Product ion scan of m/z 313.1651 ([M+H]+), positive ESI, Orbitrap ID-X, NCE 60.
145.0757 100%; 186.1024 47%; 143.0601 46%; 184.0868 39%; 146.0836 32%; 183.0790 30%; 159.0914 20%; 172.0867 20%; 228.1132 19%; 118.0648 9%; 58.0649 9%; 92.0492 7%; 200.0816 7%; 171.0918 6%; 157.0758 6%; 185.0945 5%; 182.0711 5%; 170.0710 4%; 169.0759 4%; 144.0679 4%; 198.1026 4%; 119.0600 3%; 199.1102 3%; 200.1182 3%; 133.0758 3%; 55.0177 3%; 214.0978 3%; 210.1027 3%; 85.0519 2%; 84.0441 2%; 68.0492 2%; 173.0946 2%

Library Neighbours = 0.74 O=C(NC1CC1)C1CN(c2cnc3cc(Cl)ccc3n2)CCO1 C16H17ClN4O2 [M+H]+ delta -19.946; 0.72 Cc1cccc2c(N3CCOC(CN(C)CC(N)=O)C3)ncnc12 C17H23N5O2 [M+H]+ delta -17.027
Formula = C17H20N4O2
Fragments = 186.1024 C11H12N3+, 145.0757 C9H9N2+, 143.0601 C9H7N2+
Name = N-cyclopropyl-4-(3-methylquinoxalin-2-yl)morpholine-2-carboxamide
Smiles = Cc1nc2ccccc2nc1N1CCOC(C(=O)NC2CC2)C1
